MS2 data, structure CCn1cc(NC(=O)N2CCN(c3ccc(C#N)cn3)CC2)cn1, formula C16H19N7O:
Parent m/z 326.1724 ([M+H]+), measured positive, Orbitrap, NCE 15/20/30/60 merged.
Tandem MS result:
55.0289 3 C2H3N2+
70.0285 4 C3H4NO+
110.0347 19 C4H4N3O+
119.0602 8 C7H7N2+
121.0395 9 C6H5N2O+
138.0661 17 C6H8N3O+
146.0712 52 C8H8N3+
172.0870 9 C10H10N3+
173.0823 7 C9H9N4+
189.1134 100 C10H13N4+
215.0927 28 C11H11N4O+
326.1720 12 C16H20N7O+
